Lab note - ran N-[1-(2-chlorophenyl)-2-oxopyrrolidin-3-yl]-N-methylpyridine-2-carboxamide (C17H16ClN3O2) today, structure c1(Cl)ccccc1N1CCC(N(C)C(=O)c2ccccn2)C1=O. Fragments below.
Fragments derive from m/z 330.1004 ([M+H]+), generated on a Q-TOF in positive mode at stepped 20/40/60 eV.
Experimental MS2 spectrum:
77.0399  5,
78.0354  37,
106.0298  16,
140.0272  55,
163.0874  50,
166.0422  5,
175.0873  4,
330.1011  100
Collision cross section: 172.6
